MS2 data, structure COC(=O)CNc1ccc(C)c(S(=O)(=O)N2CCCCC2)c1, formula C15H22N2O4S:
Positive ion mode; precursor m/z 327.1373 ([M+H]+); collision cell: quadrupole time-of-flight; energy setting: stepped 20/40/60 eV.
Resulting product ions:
**high, over 30%** 118.0657 [C8H8N+]	178.0872 [C10H12NO2+]	267.1176 [C13H19N2O2S+]	327.1387 [C15H23N2O4S+]
**mid, 5 to 30%** 84.0813 [C5H10N+]	91.0547 [C7H7+]	117.0581 [C8H7N+]	120.0812 [C8H10N+]
